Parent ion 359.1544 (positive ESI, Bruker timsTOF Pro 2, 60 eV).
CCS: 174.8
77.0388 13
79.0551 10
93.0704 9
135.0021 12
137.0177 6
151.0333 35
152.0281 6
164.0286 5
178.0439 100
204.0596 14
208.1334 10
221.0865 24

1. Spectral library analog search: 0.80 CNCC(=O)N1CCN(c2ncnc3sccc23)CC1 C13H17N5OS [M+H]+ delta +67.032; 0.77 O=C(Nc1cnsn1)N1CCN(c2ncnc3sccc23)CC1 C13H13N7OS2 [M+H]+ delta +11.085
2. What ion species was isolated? [M+H]+
3. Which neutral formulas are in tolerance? C18H22N4O2S (+2.2 ppm), C13H23ClN8S (+4.6 ppm), C17H21F3N2O3 (-9.2 ppm), C18H27FO2S2 (+9.7 ppm); 77 CHNOPSFCl formulas within 10 ppm
4. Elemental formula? C18H22N4O2S
5. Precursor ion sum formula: C18H23N4O2S+
6. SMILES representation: O=C(CC1CC2CCC1O2)N1CCN(c2ncnc3sccc23)CC1
